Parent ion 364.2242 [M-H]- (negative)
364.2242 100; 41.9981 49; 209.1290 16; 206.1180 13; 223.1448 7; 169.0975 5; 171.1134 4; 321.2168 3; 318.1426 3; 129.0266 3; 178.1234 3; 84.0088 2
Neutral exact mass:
365.2315
Formula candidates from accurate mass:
C19H31N3O4 (+0.1 ppm), C14H32ClN7O2 (+2.4 ppm), C20H27N7 (-3.6 ppm), C22H30F3N (-4.3 ppm); 15 CHNOPSFCl formulas within 5 ppm
Proposed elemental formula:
C19H31N3O4
Formula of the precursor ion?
C19H30N3O4-
Q: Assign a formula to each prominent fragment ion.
223.1448 C12H19N2O2-; 209.1290 C11H17N2O2-; 206.1180 C12H16NO2-; 169.0975 C8H13N2O2-; 41.9981 CNO-
Connectivity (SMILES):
CC1CC(C)(C)CC2(C1)NC(=O)N(CC(=O)NC(C)(CO)C1CC1)C2=O
Instrument:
Orbitrap ID-X
CE:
NCE 20/45/60 merged
